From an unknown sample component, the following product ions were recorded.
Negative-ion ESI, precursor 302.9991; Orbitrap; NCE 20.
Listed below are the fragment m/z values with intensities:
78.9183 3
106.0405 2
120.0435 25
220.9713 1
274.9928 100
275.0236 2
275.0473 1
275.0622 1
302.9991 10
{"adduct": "[M-H]-", "formula": "C11H9BrN6", "groups": "benzene ring, pyrazole, aryl bromide", "smiles": "Cc1[nH]ncc1-c1nnnn1-c1ccc(Br)cc1"}
